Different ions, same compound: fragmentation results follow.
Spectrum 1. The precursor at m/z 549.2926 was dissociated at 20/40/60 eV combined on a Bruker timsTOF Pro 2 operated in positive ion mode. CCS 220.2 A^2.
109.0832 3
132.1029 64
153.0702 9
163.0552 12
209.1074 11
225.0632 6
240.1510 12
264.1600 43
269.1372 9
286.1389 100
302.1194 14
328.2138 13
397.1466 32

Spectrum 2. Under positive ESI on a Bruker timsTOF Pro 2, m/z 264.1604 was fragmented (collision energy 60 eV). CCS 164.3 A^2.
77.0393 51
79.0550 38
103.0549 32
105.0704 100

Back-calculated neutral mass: 263.1517 from 549.2926 as [2M+Na]+, 263.1531 from 264.1604 as [M+H]+.
{"formula": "C15H21NO3", "fragments": "from the [2M+Na]+ precursor, 286.1389 C15H21NNaO3+, 132.1029 C6H14NO2+", "smiles": "CCOC(=O)CN(CC)C(=O)Cc1ccc(C)cc1"}
